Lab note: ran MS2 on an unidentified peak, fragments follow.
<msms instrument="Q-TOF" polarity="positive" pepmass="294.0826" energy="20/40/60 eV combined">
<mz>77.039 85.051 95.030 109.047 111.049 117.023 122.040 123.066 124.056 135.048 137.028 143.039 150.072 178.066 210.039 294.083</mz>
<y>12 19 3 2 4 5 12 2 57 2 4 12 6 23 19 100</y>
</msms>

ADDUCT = [M+H]+
FORMULA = C12H12FN5OS
SMILES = Nc1nnc(SC2CCN(c3ccccc3F)C2=O)[nH]1
